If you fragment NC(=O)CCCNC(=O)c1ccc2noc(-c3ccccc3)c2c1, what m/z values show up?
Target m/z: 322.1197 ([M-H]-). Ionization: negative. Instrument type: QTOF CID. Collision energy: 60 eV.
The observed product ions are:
# INTENSE
89.027 [C6H3N-], 153.035, 165.059 [C12H7N-], 193.053 [C13H7NO-], 194.061 [C13H8NO-]
# MODERATE
114.025 [C7H2N2-], 194.070, 219.054, 221.073 [C14H9N2O-], 249.067 [C15H9N2O2-]
# FAINT
88.020 [C6H2N-], 116.011, 168.046, 192.045 [C13H6NO-], 231.072
Ion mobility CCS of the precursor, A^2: 186.8
